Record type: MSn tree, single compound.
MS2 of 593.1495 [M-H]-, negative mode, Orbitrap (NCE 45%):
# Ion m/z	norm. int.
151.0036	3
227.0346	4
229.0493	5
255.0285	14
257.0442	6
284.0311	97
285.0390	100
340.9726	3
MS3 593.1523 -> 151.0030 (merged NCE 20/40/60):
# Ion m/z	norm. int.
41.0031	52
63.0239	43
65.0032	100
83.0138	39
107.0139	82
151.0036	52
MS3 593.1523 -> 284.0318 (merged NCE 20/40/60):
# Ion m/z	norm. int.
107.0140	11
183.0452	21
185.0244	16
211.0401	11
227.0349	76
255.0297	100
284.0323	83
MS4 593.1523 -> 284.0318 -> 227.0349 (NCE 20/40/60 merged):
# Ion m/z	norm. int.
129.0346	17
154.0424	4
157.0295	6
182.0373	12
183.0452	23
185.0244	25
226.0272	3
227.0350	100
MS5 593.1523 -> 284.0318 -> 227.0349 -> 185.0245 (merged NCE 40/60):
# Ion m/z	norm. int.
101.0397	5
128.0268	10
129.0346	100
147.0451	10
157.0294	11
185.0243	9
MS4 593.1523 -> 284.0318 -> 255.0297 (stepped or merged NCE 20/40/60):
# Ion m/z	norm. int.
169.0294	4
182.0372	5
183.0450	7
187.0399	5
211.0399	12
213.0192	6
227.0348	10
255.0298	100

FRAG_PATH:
C27H29O15- -(C12H21O9)-> C15H8O6- -(CHO)-> C14H7O5-
Question: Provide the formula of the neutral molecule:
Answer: C27H30O15
Question: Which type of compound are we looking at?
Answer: Flavonoid glycosides
Question: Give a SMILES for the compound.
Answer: CC1OC(OCC2OC(Oc3c(-c4ccc(O)cc4)oc4cc(O)cc(O)c4c3=O)C(O)C(O)C2O)C(O)C(O)C1O
Question: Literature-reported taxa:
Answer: Ginkgo biloba, Camellia sinensis, among others
